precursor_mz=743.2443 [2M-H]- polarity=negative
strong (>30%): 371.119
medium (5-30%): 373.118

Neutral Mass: 372.1256
Formula: C18H20N4O3S
Instrument: Bruker timsTOF Pro 2
Collision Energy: 60 eV
Ccs: 256.0
